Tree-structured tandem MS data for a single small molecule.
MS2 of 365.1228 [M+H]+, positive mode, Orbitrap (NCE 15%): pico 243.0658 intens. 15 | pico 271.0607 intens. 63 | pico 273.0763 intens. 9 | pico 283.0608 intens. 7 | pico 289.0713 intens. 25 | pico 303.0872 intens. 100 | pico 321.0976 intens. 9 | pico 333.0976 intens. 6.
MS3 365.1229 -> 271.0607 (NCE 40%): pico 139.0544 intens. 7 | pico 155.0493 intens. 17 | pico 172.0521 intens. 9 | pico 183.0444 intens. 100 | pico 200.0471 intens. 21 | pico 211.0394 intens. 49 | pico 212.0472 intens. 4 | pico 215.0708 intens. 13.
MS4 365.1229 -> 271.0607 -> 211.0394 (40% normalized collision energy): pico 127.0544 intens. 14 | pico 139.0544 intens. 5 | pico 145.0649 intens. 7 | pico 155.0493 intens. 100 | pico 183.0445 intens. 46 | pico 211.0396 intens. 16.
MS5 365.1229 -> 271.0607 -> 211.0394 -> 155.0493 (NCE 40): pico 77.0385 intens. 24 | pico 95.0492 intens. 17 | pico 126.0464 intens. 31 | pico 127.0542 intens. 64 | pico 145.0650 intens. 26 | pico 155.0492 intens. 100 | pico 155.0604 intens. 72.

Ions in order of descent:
C18H21O8+ -(C3H10O3)-> C15H11O5+ -(C2H4O2)-> C13H7O3+ -(C2O2)-> C11H7O+
1. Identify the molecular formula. C18H20O8
2. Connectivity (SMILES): COC(=O)CC1CC2(C(=O)c3c(O)cccc3C2(O)C(=O)OC)C(C)O1
